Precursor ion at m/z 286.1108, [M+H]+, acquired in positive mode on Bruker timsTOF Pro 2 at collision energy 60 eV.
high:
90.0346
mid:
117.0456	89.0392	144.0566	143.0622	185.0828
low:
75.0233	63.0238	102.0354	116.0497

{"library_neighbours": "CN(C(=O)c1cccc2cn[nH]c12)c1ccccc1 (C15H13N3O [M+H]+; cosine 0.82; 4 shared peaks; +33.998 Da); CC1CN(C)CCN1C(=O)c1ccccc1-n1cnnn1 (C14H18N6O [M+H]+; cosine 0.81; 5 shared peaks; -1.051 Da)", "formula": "C14H12FN5O", "rdbe": "11", "smiles": "Cc1nc(C)c(F)c(Oc2ccc(-n3cncn3)cc2)n1"}
